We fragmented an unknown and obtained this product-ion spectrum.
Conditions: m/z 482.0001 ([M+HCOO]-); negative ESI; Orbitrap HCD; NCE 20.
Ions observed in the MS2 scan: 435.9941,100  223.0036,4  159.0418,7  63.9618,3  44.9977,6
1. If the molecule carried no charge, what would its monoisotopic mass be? 437.0020
2. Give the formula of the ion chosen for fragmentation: C16H16BrF3N3O4S-
3. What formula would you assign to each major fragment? 435.9941 C15H14BrF3N3O2S-
4. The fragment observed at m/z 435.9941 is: C15H14BrF3N3O2S-
5. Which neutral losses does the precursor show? CH2O2 (formic acid from the adduct) to 435.9941
6. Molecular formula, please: C15H15BrF3N3O2S
7. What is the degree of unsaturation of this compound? 8
8. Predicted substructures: sulfonamide; benzene ring; pyrazole; trifluoromethyl; aryl bromide
9. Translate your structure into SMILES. O=S(=O)(Cc1ccc(C(F)(F)F)cc1)N1CC(Cn2cc(Br)cn2)C1
